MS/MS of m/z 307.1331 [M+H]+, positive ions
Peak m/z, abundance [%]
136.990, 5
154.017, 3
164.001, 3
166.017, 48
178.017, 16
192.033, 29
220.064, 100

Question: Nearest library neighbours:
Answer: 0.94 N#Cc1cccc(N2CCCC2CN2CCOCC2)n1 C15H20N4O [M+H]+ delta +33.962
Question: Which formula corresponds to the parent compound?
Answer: C15H19ClN4O
Question: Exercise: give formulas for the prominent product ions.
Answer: 220.064 C11H11ClN3+; 192.033 C9H7ClN3+; 178.017 C8H5ClN3+; 166.017 C7H5ClN3+; 136.990 C6H2ClN2+
Question: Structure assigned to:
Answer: 5-chloro-6-{2-[(morpholin-4-yl)methyl]pyrrolidin-1-yl}pyridine-3-carbonitrile
Question: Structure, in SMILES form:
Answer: O1CCN(CC2CCCN2c2ncc(C#N)cc2Cl)CC1
Question: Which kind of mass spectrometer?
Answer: Bruker timsTOF Pro 2
Question: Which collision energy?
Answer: 40 eV
Question: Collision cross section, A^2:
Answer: 171.9
